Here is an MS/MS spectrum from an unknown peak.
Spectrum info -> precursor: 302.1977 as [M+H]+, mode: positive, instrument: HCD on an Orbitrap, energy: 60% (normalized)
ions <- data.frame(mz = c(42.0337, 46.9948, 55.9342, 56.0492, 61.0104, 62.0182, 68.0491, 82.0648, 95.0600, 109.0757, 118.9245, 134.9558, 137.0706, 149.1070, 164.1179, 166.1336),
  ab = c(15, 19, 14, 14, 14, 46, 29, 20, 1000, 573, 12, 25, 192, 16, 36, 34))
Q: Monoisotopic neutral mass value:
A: 301.1903
Q: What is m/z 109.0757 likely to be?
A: C6H9N2+
Q: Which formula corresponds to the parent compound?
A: C16H23N5O
Q: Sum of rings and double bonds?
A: 8
Q: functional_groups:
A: amide; piperidine; pyrazole
Q: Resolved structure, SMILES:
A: C1CN(C(=O)CCc2ccn(C)n2)CCC1c1cc(C)[nH]n1
